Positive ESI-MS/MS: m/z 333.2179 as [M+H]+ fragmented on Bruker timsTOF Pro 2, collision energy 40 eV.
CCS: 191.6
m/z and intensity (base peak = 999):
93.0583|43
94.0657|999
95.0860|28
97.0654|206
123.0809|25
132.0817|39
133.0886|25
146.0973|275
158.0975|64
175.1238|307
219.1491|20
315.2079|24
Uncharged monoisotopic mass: 332.2100. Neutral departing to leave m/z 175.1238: C8H14O3. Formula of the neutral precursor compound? C19H28N2O3. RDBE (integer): 7. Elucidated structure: CC1OC(C)C(C(=O)N2CCC(O)(Cc3ccncc3)CC2)C1C.
